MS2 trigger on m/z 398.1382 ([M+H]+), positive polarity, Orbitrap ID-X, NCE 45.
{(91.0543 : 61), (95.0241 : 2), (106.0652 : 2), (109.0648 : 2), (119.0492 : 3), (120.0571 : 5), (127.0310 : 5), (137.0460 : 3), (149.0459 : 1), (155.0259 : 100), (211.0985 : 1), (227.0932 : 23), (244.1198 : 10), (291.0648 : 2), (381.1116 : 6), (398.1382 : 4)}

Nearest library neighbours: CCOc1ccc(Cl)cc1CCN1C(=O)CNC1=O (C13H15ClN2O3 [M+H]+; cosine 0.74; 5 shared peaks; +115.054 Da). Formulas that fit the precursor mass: C13H19F4N7OS (+0.3 ppm), C17H29ClFNO2S2 (-0.8 ppm), C20H20ClN5O2 (+0.9 ppm), C20H19F4NO3 (+2.1 ppm), C16H28ClNO6S (-4.2 ppm); 72 CHNOPSFCl formulas within 5 ppm. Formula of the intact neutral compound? C20H20ClN5O2. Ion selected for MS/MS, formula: C20H21ClN5O2+. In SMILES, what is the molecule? NC(=O)c1cnc(NCCc2ccc(O)c(Cl)c2)nc1NCc1ccccc1.
